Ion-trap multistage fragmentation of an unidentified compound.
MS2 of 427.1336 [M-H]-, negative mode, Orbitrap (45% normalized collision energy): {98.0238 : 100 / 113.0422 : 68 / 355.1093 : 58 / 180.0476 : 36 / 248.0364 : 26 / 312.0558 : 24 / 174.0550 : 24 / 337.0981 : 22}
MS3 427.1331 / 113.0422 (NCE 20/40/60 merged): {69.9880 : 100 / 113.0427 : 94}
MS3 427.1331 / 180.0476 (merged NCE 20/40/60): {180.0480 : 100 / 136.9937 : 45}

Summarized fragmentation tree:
C22H23N2O5S-, minus C16H14N2O5 gives C6H9S-
C22H23N2O5S-, minus C13H13NO4 gives C9H10NOS-
From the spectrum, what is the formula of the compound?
C22H24N2O5S
Structure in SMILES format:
CCOC(=O)c1c(CC(C)C)csc1NC(=O)c1cccc(N2C(=O)CCC2=O)c1
